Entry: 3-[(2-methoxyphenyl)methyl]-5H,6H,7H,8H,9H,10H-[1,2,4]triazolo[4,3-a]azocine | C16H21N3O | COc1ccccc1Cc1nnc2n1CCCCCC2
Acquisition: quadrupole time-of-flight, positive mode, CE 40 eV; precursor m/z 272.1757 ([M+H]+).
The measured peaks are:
(272.176 100%) <C16H22N3O+>
(164.119 85%) <C9H14N3+>
(189.090 60%) <C10H11N3O+>
(228.114 57%) <C13H14N3O+>
(242.129 42%) <C14H16N3O+>
(203.106 38%) <C11H13N3O+>
(240.150 35%) <C15H18N3+>
(257.153 32%) <C15H19N3O+>
(202.098 25%) <C11H12N3O+>
(122.072 25%) <C6H8N3+>
(121.065 23%) <C8H9O+>
(91.055 22%) <C7H7+>
(216.113 22%) <C12H14N3O+>
(212.119 20%) <C13H14N3+>
(96.056 20%) <C4H6N3+>
(97.064 20%)
(110.072 18%) <C5H8N3+>
(136.087 18%) <C7H10N3+>
(150.103 16%) <C8H12N3+>
(215.105 14%) <C12H13N3O+>
Collision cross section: 161.9
